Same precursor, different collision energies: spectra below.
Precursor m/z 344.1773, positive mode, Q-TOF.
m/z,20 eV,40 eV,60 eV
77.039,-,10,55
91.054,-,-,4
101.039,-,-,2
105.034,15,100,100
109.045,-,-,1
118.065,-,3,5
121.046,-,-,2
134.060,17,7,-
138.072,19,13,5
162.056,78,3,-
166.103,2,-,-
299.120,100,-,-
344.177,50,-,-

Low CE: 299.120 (C17H16FN2O2+) most intense. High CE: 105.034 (C7H5O+) most intense.
Precursor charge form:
[M+H]+
What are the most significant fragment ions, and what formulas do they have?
299.120 C17H16FN2O2+, 162.056 C9H8NO2+, 138.072 C8H9FN+, 134.060 C8H8NO+, 105.034 C7H5O+, 77.039 C6H5+
Based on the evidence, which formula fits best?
C19H22FN3O2
SMILES:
CN(C)C(CNC(=O)CNC(=O)c1ccccc1)c1cccc(F)c1
